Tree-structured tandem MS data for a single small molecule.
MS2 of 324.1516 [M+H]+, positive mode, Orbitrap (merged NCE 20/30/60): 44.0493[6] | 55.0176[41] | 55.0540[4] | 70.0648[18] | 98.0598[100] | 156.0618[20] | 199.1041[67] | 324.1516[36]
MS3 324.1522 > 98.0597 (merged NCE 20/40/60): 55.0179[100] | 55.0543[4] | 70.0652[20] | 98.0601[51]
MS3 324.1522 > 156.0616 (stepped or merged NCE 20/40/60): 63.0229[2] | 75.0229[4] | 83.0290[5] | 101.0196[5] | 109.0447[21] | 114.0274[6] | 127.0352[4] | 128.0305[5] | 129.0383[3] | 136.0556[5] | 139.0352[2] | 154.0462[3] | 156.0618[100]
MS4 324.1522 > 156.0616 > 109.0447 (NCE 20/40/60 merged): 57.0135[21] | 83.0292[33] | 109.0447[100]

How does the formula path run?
C16H20F2N3O2+ -(C11H12F2N2O)-> C5H8NO+
C16H20F2N3O2+ -(C8H12N2O2)-> C8H8F2N+ -(CH2FN)-> C7H6F+
{"formula": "C16H19F2N3O2", "smiles": "O=C1CCCC(C(=O)N2CCN(c3cccc(F)c3F)CC2)N1"}
